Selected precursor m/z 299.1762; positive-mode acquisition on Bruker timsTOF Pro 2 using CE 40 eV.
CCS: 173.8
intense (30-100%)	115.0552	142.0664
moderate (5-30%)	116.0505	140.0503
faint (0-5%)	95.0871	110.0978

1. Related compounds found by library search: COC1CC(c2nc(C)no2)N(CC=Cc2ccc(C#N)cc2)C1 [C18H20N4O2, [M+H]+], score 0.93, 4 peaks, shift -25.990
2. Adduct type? [M+H]+
3. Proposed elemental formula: C18H22N2O2
4. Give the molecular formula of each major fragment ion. 142.0664 C10H8N+; 116.0505 C8H6N+; 115.0552 C9H7+
5. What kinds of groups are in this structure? amide, alcohol, nitrile, benzene ring
6. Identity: 4-[1-(4-hydroxy-4-methylazepane-1-carbonyl)cyclopropyl]benzonitrile
7. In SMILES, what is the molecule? CC1(O)CCCN(C(=O)C2(c3ccc(C#N)cc3)CC2)CC1
